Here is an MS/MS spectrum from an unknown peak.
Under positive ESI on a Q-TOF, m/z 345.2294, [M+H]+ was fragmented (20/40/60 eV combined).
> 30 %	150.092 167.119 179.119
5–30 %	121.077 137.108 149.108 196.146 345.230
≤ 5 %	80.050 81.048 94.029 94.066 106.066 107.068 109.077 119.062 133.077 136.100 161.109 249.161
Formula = C19H28N4O2
Smiles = CCn1nccc1C1OCCC1CNC(=O)c1cc(CC(C)C)c[nH]1
Name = N-{[(2R,3S)-2-(1-ethyl-1H-pyrazol-5-yl)oxolan-3-yl]methyl}-4-(2-methylpropyl)-1H-pyrrole-2-carboxamide
